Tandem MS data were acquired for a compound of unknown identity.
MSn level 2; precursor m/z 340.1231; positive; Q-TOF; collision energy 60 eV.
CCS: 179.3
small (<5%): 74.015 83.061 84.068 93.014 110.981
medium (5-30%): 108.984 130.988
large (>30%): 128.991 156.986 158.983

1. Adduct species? [M+H]+
2. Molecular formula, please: C16H19ClFN3O2
3. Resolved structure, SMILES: CN1CCC(N2CCN(C(=O)c3ccc(F)cc3Cl)CC2)C1=O
